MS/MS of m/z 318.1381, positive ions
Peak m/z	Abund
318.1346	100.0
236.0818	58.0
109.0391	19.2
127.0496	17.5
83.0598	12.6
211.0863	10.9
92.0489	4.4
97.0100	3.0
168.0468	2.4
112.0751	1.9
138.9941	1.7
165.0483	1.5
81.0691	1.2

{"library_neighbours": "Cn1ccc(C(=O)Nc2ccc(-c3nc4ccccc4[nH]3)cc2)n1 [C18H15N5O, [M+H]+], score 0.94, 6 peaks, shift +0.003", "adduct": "[M+H]+", "formula": "C15H19N5OS", "smiles": "O(CC1CCN(c2nncs2)CC1)c1ccc(C2CC2)nn1", "instrument": "Orbitrap ID-X", "collision_energy": "merged NCE 20/45/60"}
